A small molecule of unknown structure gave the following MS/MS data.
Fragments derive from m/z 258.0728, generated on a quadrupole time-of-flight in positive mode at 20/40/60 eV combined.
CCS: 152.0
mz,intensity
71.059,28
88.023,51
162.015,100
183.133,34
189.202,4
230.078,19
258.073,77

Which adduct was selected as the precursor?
[M+H-CH3OH]+
What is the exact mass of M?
289.0919
What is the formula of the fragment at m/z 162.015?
C4H8N3S2+
Which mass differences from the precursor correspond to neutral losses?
CO (carbon monoxide) to 230.078
Proposed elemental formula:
C11H19N3O2S2
Substructures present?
ester; methoxy; thioether
Structural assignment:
COC(=O)C(Sc1nnc(N(C)C)s1)C(C)(C)C
